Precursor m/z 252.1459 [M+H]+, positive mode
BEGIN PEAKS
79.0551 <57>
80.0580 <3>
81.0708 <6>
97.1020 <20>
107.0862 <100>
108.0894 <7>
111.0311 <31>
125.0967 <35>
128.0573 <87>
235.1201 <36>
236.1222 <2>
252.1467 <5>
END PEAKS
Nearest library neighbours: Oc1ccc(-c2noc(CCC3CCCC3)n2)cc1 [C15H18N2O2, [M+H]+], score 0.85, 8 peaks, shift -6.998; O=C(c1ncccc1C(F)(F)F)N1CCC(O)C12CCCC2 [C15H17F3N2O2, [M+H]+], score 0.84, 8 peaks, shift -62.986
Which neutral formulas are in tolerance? C11H17N5O2 (+1.6 ppm), C11H25NOS2 (+3.5 ppm), C6H18ClN9 (+5.0 ppm), C9H22N3O3P (-5.0 ppm), C10H22ClN3O2 (-5.7 ppm); 7 CHNOPSFCl formulas within 10 ppm
Anyone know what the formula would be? C11H17N5O2
Note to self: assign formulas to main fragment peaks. 235.1201 C11H15N4O2+, 128.0573 C3H6N5O+, 125.0967 C8H13O+, 107.0862 C8H11+, 79.0551 C6H7+
Enter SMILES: NC(=O)c1n[nH]nc1NC(=O)CCC1CCCC1
Putative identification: 4-(3-cyclopentylpropanamido)-1H-1,2,3-triazole-5-carboxamide
Instrument: Bruker timsTOF Pro 2
CE: 20 eV
Collision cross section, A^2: 162.7
